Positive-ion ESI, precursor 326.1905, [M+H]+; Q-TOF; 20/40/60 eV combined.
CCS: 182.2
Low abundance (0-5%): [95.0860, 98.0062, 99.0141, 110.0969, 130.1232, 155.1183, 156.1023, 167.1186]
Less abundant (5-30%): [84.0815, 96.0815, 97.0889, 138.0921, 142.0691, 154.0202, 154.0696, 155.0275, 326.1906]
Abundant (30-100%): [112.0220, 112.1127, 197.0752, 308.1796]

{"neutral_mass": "325.1824", "formula": "C16H27N3O2S", "smiles": "CC(C)Cc1ncc(CNC(=O)N2CCCC2C(C)(C)O)s1"}
